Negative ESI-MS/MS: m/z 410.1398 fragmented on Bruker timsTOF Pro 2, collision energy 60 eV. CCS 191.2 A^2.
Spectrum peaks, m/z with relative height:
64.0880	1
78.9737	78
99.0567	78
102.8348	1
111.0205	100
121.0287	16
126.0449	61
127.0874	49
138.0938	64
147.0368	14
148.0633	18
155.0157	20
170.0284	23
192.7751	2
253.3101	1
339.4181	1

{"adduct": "[M+HCOO]-", "neutral_mass": "365.1409", "precursor_ion": "C18H24N3O6S-", "fragments": "111.0205 C4H3N2O2-; 99.0567 C4H7N2O-; 78.9737 HNO2S-", "formula": "C17H23N3O4S", "groups": "amide; sulfonamide; benzene ring; piperidine", "smiles": "NC(=O)C1(NC(=O)C2CCCN(S(=O)(=O)Cc3ccccc3)C2)CC1", "name": "N-(1-carbamoylcyclopropyl)-1-phenylmethanesulfonylpiperidine-3-carboxamide"}
